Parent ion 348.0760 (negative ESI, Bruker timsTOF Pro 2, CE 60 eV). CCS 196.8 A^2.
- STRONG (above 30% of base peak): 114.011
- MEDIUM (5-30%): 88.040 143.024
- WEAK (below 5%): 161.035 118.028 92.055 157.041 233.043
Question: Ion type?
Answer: [M-H]-
Question: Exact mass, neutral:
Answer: 349.0829
Question: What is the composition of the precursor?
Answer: C16H15ClN3O4-
Question: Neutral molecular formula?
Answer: C16H16ClN3O4
Question: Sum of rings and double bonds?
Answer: 10
Question: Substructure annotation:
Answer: carboxylic acid; amide; benzene ring; aryl chloride
Question: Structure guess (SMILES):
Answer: Cn1cc(Cl)cc1C(=O)Nc1ccc(C(=O)NCCC(=O)O)cc1
